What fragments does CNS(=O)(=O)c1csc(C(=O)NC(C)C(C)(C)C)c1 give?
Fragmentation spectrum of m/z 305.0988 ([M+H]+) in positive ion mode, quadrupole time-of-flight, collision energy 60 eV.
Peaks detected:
68.0497|11 70.9952|19 76.9520|6 81.9874|21(C4H2S+) 82.9951|100(C4H3S+) 84.9751|4 84.9911|5 85.0106|11(C4H5S+) 93.9960|6(CH4NO2S+) 98.0060|6(C4H4NS+) 98.9906|12 110.9904|17(C5H3OS+) 126.9851|9 146.9580|9(C4H3O2S2+) 174.9526|5(C5H3O3S2+) 203.9779|7(C6H6NO3S2+)
CCS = 174.9
